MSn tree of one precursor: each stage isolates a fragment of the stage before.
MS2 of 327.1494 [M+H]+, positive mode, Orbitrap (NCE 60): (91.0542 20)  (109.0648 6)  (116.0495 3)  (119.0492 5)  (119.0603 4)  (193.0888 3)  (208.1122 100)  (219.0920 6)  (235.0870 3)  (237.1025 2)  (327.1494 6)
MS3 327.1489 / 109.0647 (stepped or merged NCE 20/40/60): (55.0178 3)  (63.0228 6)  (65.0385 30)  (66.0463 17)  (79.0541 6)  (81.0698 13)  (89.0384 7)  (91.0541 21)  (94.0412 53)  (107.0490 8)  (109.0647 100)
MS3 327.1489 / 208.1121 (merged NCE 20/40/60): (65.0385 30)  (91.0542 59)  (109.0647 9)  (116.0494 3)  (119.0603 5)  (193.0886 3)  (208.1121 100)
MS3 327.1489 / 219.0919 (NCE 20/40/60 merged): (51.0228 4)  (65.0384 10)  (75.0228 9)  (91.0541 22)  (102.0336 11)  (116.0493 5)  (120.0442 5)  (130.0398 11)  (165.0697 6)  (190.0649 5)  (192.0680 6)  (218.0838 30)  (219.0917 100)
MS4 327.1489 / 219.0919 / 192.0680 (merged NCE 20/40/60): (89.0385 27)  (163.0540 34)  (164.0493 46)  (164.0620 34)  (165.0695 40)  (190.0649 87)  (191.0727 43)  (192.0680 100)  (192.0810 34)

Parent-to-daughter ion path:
C22H19N2O+, minus C7H8O gives C15H11N2+, minus C2H3 gives C13H8N2+
State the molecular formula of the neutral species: C22H18N2O
Top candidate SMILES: Cc1cccc(-n2c(-c3ccccc3C)nc3ccccc3c2=O)c1
